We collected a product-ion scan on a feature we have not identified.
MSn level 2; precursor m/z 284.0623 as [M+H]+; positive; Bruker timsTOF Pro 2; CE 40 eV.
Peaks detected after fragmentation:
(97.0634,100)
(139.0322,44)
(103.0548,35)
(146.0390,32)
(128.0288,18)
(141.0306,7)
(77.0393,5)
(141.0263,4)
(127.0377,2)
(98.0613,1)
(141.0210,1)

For [M+H]+ the neutral molecule weighs 284.0623 - 1.0073 = 283.0550.
Of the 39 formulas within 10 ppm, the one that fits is C12H14ClN3OS (+1.5 ppm, RDBE 7).
Fragment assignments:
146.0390 C4H8N3OS+, loss of C8H7Cl
103.0548 C8H7+, loss of C4H8ClN3OS
77.0393 C6H5+, loss of C6H10ClN3OS; phenyl
Likely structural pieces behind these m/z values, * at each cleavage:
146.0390 *S(=O)Cc1nncn1C
103.0548 *c1ccc(C(*)C)cc1
77.0393 *c1ccc(*)cc1
Identified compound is 3-{[1-(4-chlorophenyl)ethanesulfinyl]methyl}-4-methyl-4H-1,2,4-triazole; C12H14ClN3OS; CC(c1ccc(Cl)cc1)S(=O)Cc1nncn1C
